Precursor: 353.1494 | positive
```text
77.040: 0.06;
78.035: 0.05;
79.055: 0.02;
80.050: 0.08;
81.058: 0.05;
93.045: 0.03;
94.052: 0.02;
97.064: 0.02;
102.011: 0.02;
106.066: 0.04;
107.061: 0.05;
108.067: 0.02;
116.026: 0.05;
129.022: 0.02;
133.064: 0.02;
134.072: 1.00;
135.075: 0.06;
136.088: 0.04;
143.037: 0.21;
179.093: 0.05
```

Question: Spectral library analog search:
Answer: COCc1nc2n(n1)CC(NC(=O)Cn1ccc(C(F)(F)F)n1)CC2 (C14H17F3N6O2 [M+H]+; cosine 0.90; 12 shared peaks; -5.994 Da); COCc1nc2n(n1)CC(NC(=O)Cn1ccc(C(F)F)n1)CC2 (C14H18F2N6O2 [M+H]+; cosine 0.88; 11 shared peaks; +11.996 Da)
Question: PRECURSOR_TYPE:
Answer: [M+H]+
Question: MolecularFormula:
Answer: C15H21ClN6O2
Question: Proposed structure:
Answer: COCc1nc2n(n1)CC(NC(=O)Cn1nc(C)c(Cl)c1C)CC2
Question: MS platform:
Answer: Bruker timsTOF Pro 2
Question: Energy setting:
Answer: 60 eV
Question: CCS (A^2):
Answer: 182.0
